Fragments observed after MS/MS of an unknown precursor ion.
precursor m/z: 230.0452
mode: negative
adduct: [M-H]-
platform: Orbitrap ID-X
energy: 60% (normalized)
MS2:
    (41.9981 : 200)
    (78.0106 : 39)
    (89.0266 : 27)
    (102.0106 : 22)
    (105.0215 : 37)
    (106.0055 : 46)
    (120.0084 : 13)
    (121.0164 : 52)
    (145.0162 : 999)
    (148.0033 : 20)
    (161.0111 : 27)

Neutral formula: C12H9NO4. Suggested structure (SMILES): C=CCN1C(=O)c2ccc(C(=O)O)cc2C1=O.
